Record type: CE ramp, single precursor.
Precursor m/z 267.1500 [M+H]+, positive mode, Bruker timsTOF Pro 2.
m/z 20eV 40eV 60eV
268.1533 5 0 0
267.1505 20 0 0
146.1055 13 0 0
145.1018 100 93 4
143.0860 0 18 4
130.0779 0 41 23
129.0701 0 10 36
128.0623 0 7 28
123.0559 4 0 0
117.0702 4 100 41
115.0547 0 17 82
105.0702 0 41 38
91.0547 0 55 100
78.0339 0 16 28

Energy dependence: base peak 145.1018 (C11H13+) at low CE -> 91.0547 (C7H7+) at high CE.
{"formula": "C17H18N2O", "smiles": "O=C(NCC1CCCc2ccccc21)c1ccccn1"}
